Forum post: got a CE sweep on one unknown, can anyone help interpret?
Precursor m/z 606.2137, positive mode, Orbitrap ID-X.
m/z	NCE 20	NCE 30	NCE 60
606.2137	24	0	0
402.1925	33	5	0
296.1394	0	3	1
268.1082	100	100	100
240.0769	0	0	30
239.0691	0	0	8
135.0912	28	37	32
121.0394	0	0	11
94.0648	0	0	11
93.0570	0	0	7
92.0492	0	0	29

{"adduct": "[M+H]+", "fragments": "402.1925 C23H24N5O2+; 268.1082 C15H14N3O2+; 240.0769 C13H10N3O2+; 135.0912 C8H11N2+; 94.0648 C6H8N+; 92.0492 C6H6N+", "formula": "C32H27F4N5O3", "smiles": "CCOc1ccc(-n2c(C(C)N(Cc3cccnc3)C(=O)Cc3ccc(F)c(C(F)(F)F)c3)nc3ncccc3c2=O)cc1"}
